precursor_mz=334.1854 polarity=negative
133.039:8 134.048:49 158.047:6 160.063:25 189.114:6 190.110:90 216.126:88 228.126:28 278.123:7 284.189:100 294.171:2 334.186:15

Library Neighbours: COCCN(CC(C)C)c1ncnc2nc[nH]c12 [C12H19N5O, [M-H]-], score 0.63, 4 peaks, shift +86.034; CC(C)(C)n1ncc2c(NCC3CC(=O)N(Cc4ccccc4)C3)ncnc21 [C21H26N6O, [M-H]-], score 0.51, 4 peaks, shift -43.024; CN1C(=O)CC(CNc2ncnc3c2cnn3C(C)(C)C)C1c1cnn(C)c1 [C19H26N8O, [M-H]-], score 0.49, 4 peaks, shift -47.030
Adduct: [M-H]-
Candidate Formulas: C17H23F2N5 (+1.6 ppm), C14H24F3N5O (-1.8 ppm), C14H27F2N5S (-8.5 ppm); 20 CHNOPSFCl formulas within 10 ppm
Formula: C17H23F2N5
Rdbe: 8
Groups: pyrazole; pyrimidine
Smiles: CC(C)(C)n1ncc2c(NC3CCC4(CC3)CC4(F)F)ncnc21
Instrument: Bruker timsTOF Pro 2
Collision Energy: 40 eV
Ccs: 187.1
